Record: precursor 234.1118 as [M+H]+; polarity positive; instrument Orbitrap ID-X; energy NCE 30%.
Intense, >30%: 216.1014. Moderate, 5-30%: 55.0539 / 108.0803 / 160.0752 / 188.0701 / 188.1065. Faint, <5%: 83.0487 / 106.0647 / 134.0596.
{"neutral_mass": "233.1052", "candidate_formulas": "C8H16ClN5O (+0.8 ppm), C8H15F4NO2 (+2.7 ppm), C13H15NO3 (-2.9 ppm), C6H12FN7O2 (+3.7 ppm); 6 CHNOPSFCl formulas within 5 ppm", "formula": "C13H15NO3", "fragments": "216.1014 C13H14NO2+, 160.0752 C10H10NO+, 55.0539 C4H7+", "neutral_losses": "H2O (water) to 216.1014", "smiles": "Cc1ccc(NC(=O)C2CCC2)cc1C(=O)O"}
